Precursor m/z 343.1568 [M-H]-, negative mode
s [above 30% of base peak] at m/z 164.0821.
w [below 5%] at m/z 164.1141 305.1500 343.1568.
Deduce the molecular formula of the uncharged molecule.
C18H21FN4O2
Translate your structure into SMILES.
Cc1cc(F)ccc1C(C)NC(=O)Nc1ccc(C(=O)N(C)C)cn1
Known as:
6-({[(1R)-1-(4-fluoro-2-methylphenyl)ethyl]carbamoyl}amino)-N,N-dimethylpyridine-3-carboxamide
Instrument:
Orbitrap ID-X
CE:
20% (normalized)
